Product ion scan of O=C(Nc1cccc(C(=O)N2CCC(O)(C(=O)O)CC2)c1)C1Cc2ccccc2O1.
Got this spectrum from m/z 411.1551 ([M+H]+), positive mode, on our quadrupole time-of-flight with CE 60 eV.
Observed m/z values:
[167.0748, 100][C12H9N+]  [119.0497, 93][C8H7O+]  [147.0446, 62][C9H7O2+]  [132.0449, 61][C8H6NO+]  [91.0546, 55][C7H7+]
[165.0705, 54]  [266.0809, 44][C16H12NO3+]  [192.0813, 42][C14H10N+]
CCS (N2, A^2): 206.1
